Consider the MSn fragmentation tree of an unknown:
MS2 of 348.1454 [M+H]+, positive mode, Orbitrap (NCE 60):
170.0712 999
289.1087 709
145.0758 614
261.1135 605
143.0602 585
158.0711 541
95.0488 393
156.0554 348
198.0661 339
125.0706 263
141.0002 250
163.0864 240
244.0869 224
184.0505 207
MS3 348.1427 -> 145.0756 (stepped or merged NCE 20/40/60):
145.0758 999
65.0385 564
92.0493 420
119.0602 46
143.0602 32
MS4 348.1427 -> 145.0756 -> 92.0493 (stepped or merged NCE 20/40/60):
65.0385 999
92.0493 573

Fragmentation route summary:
C19H18N5O2+ -(C10H9N3O2)-> C9H9N2+ -(C3H3N)-> C6H6N+
Formula: C19H17N5O2
Smiles: CNC(=O)c1cccc(N2CC(O)=C(c3nc4ccccc4[nH]3)C2=N)c1
